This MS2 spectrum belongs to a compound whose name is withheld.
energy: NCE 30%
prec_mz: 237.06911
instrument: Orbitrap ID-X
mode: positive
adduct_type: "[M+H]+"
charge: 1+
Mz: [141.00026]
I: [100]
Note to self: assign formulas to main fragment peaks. 141.00026 C6H5O2S+
Fragment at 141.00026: C6H5O2S+
Which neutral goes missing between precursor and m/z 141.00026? C5H8N2
Neutral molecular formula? C11H12N2O2S
How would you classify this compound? Organoheterocyclic compounds > Thiophenes > Thiophene carboxylic acids and derivatives
SMILES: Cc1cc(C)n(Cc2csc(C(=O)O)c2)n1
